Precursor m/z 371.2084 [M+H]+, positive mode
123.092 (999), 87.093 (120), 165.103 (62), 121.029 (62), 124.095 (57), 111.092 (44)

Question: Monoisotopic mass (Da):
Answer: 370.2005
Question: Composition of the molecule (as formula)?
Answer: C20H26N4O3
Question: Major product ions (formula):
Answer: 165.103 C9H13N2O+, 123.092 C7H11N2+, 121.029 C7H5O2+, 111.092 C6H11N2+, 87.093 C4H11N2+
Question: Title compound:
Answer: 1-[4-(2-hydroxybenzoyl)piperazin-1-yl]-3-(1,3,5-trimethyl-1H-pyrazol-4-yl)propan-1-one
Question: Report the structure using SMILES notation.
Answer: Cc1nn(C)c(C)c1CCC(=O)N1CCN(C(=O)c2ccccc2O)CC1
Question: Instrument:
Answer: Bruker timsTOF Pro 2
Question: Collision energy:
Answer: 60 eV
Question: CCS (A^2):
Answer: 175.8
